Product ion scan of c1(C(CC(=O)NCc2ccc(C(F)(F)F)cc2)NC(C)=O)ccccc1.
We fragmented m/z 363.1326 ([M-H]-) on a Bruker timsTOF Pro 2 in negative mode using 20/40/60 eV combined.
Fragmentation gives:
216.0646  100.0 (C10H9F3NO-)
363.1331  84.3 (C19H18F3N2O2-)
196.0585  77.4 (C10H8F2NO-)
154.0473  36.4 (C8H6F2N-)
304.0963  23.9 (C17H13F3NO-)
145.0273  16.5 (C7H4F3-)
321.1221  11.9 (C17H16F3N2O-)
133.0338  10.6 (C8H4FN-)
134.0400  5.7 (C8H5FN-)
245.0969  2.6
113.0269  2.0 (C8H3N-)
